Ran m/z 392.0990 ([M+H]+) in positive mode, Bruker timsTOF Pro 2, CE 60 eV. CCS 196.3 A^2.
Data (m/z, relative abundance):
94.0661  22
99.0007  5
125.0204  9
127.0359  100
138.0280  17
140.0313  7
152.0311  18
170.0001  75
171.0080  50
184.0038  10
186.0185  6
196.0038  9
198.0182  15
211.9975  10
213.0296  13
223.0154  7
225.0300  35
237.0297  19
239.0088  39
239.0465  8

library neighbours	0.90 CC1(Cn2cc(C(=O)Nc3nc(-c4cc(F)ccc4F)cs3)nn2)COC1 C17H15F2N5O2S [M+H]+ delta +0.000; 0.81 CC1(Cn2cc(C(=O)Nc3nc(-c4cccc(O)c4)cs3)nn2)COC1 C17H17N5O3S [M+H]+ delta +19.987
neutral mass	391.0915
candidate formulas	C17H15F2N5O2S (+0.7 ppm), C15H17F3N3O4P (+2.2 ppm), C14H19ClF5N3S (+2.3 ppm), C12H19F2NO11 (-2.3 ppm), C9H20ClF2N9S2 (-5.7 ppm); 160 CHNOPSFCl formulas within 10 ppm
formula	C17H15F2N5O2S
precursor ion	C17H16F2N5O2S+
fragments	239.0088 C10H5F2N2OS+, 223.0154 C10H5F2N2S+, 213.0296 C9H7F2N2S+, 198.0182 C9H6F2NS+, 196.0038 C9H4F2NS+
groups	amide; benzene ring; thiazole; aryl fluoride
name	N-[4-(3,4-difluorophenyl)-1,3-thiazol-2-yl]-1-[(3-methyloxetan-3-yl)methyl]-1H-1,2,3-triazole-4-carboxamide
smiles	CC1(Cn2cc(C(=O)Nc3nc(-c4ccc(F)c(F)c4)cs3)nn2)COC1
